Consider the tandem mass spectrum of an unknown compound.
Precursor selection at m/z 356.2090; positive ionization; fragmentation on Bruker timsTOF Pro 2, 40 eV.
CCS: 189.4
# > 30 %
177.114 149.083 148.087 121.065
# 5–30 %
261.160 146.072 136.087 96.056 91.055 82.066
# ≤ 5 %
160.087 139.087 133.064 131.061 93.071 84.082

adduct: [M+H]+
precursor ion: C19H26N5O2+
formula: C19H25N5O2
smiles: COc1ccccc1CN(C)C(=O)CN1CCCC1c1ccc(N)nn1
